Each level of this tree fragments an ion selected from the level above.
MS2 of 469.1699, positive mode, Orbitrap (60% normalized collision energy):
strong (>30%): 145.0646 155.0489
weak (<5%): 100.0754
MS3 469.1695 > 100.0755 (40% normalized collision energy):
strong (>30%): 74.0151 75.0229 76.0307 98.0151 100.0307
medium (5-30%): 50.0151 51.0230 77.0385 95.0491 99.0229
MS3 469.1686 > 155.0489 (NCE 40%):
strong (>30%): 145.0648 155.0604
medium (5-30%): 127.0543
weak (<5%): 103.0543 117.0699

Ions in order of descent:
C27H25N4O2S+ -(C22H15N3OS)-> C5H10NO+
C27H25N4O2S+ -(C16H18N4OS)-> C11H7O+
1. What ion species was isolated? [M+H]+
2. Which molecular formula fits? C27H24N4O2S
3. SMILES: O=C(Nc1ccccc1-c1cn2c(CN3CCC(O)C3)csc2n1)c1ccc2ccccc2c1
